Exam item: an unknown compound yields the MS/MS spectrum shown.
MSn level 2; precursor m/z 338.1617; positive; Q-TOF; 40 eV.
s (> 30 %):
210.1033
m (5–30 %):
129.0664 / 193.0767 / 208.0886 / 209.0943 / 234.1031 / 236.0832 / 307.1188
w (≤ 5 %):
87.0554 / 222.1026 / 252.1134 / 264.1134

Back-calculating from [M+H]+, 338.1617 - 1.0073 yields a neutral mass of 337.1544 Da.
Q: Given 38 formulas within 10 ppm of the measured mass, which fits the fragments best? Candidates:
C9H21FN9O2P +1.3 ppm, 96%
C18H19N5O2 +1.6 ppm, 100%
C15H20FN5O3 -1.8 ppm, 88%
C10H23N7O4S +3.6 ppm, 95%
C13H19F4N5O +5.5 ppm, 85%
Most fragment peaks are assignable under C18H19N5O2, so it is kept (+1.6 ppm, RDBE 12).
My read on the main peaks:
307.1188 C17H15N4O2+, loss of methylamine (CH5N)
252.1134 C15H14N3O+, loss of C3H6N2O
236.0832 C14H10N3O+, loss of C4H10N2O
234.1031 C15H12N3+, loss of C3H8N2O2
210.1033 C13H12N3+, loss of C5H8N2O2
208.0886 C13H10N3+, loss of C5H10N2O2
193.0767 C13H9N2+, loss of C5H11N3O2
129.0664 C5H9N2O2+, loss of C13H11N3
87.0554 C3H7N2O+, loss of C15H13N3O
Candidate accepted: CNC(=O)NCCC(=O)Nc1ccc(-n2ncc3ccccc32)cc1, C18H19N5O2.
